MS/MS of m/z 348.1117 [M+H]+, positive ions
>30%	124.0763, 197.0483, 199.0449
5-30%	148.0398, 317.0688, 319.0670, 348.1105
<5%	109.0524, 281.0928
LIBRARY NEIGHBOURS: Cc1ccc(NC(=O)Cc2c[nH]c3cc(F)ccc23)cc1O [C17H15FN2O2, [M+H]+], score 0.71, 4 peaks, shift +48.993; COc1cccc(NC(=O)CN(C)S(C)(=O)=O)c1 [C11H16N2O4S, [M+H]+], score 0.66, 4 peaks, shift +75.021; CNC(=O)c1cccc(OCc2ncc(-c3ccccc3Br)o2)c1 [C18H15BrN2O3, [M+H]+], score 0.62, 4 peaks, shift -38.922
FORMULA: C17H18ClN3O3
PRECURSOR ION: C17H19ClN3O3+
SMILES: CNC(=O)c1ccc(Cl)c(NCC(=O)Nc2ccccc2OC)c1
INSTRUMENT: Bruker timsTOF Pro 2
COLLISION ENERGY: 20 eV
CCS: 177.5
